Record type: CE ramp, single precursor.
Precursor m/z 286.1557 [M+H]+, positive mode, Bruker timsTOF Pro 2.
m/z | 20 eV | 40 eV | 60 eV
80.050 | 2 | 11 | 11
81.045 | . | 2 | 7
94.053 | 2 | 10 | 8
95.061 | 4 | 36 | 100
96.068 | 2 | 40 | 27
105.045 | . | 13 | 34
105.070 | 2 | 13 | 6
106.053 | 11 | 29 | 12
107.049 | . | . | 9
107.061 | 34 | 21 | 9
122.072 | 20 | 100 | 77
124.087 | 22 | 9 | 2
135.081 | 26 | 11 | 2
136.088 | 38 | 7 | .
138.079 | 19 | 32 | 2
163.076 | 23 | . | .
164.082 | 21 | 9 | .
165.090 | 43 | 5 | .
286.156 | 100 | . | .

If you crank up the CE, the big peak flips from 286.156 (C16H20N3O2+) to 95.061 (C5H7N2+).
Exercise: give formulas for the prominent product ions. 165.090 C10H13O2+, 164.082 C8H10N3O+, 163.076 C10H11O2+, 136.088 C7H10N3+, 135.081 C9H11O+, 124.087 C6H10N3+, 122.072 C6H8N3+, 107.061 C6H7N2+. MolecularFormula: C16H19N3O2. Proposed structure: Cc1cccc(C)c1OCC(=O)N1CCc2[nH]ncc2C1.
